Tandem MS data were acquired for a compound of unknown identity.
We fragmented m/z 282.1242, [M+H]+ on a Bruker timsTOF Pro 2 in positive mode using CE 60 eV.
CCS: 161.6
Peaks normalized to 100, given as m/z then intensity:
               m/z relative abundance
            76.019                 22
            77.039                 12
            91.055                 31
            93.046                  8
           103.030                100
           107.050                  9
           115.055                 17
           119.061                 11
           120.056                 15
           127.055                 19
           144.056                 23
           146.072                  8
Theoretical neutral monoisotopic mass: 281.1164
What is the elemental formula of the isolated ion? C16H16N3O2+
For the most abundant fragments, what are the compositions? 144.056 C8H6N3+, 127.055 C10H7+, 120.056 C6H6N3+, 115.055 C9H7+, 103.030 C6H3N2+, 91.055 C7H7+, 77.039 C6H5+, 76.019 C5H2N+
What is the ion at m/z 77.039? C6H5+
What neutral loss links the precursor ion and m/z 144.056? C8H10O2
Any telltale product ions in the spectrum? 91.055 = benzyl/tropylium, 77.039 = phenyl
What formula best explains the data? C16H15N3O2
IHD? 11
functional_groups: phenol, aniline nitrogen, nitrile, benzene ring, pyridine, morpholine
Library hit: 6-[2-(3-hydroxyphenyl)morpholin-4-yl]pyridine-2-carbonitrile
Give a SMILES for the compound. N#Cc1cccc(N2CCOC(c3cccc(O)c3)C2)n1
